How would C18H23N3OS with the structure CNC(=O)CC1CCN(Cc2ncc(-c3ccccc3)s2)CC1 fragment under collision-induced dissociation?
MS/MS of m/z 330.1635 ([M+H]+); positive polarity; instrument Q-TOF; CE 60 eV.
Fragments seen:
Product m/z, rel. int. [%], Ion
77.0391, 6, C6H5+
79.0559, 6, 
81.0717, 9, C6H9+
83.0865, 9, C6H11+
84.0822, 6, C5H10N+
96.0820, 22, C6H10N+
103.0555, 38, 
110.0976, 11, C7H12N+
126.0921, 73, C7H12NO+
128.0500, 17, 
130.0662, 13, 
134.0197, 92, 
140.0503, 7, 
140.1074, 32, C8H14NO+
141.0584, 6, 
147.0271, 100, 
169.1345, 8, C9H17N2O+
174.0382, 28, C10H8NS+
